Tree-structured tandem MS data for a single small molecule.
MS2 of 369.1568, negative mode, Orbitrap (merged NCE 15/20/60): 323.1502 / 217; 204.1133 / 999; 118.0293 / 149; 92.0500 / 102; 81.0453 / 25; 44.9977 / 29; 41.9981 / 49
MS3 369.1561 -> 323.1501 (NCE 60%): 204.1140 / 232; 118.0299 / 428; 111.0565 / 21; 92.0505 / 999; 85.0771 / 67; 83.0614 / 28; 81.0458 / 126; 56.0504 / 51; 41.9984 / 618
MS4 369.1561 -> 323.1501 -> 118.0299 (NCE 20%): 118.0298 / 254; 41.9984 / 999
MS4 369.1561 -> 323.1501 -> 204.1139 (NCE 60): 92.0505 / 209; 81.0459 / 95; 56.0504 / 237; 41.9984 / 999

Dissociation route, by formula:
C19H21N4O4- -(CH2O2)-> C18H19N4O2- -(C11H15N3O)-> C7H4NO-
C19H21N4O4- -(CH2O2)-> C18H19N4O2- -(C7H5NO)-> C11H14N3O-
1. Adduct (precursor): [M+HCOO]-
2. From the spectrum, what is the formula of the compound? C18H20N4O2
3. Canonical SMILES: O=C(Nc1ccccc1)N1CCN(C(=O)Nc2ccccc2)CC1
4. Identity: 1,4-Piperazinedicarboxanilide
